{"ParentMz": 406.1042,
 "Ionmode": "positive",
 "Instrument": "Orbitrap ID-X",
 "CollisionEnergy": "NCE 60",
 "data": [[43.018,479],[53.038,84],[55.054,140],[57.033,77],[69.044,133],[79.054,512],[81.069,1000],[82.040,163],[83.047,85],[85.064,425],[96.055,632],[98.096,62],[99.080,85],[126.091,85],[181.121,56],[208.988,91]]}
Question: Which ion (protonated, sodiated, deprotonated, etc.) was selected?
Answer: [M+H]+
Question: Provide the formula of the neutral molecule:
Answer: C16H18F3N3O4S
Question: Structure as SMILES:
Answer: O=S(=O)(Nc1cnn(CC2CCCCO2)c1)c1ccc(OC(F)(F)F)cc1
